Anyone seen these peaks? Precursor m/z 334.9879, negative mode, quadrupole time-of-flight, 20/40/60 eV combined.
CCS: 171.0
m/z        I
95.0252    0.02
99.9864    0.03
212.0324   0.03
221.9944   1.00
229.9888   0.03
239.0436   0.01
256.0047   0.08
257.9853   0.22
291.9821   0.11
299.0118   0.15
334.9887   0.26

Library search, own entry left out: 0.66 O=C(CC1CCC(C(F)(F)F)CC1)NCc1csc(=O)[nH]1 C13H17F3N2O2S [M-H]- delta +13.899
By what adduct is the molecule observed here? [M-H]-
Possible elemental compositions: C12H8ClF3N2O2S (+1.4 ppm), C15HF5N2O2 (-1.9 ppm), C17H5ClF4O (-4.0 ppm), C18H3F3N2S (-5.1 ppm), C17H8Cl2F2O (+9.4 ppm); 113 CHNOPSFCl formulas within 10 ppm
Give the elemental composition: C12H8ClF3N2O2S
Assign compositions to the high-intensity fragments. 299.0118 C12H6F3N2O2S-, 221.9944 C8H4ClF3NO-, 99.9864 C3H2NOS-
IHD? 8
Structure, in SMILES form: O=C(NCc1csc(=O)[nH]1)c1ccc(C(F)(F)F)cc1Cl
